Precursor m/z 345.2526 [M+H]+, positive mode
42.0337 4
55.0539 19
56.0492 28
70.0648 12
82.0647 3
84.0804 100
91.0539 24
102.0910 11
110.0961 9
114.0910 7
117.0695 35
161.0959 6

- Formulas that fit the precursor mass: C16H33ClN6 (-0.6 ppm), C11H30F2N8O2 (-1.9 ppm), C21H32N2O2 (-3.1 ppm), C19H31F3N2 (+4.0 ppm); 7 CHNOPSFCl formulas within 5 ppm
- Best-fit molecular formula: C21H32N2O2
- Precursor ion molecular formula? C21H33N2O2+
- Formula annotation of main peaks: 117.0695 C9H9+; 110.0961 C7H12N+; 102.0910 C5H12NO+; 91.0539 C7H7+; 84.0804 C5H10N+; 70.0648 C4H8N+; 56.0492 C3H6N+; 55.0539 C4H7+
- Determine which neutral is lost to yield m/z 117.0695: C12H24N2O2
- Key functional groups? amide, methoxy, tertiary amine, benzene ring, piperidine, pyrrolidine
- Structure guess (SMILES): C1CN(C(=O)CCCCc2ccccc2)CCC1N1CCC(OC)C1
- Instrument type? Orbitrap ID-X
- Collision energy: 60% (normalized)
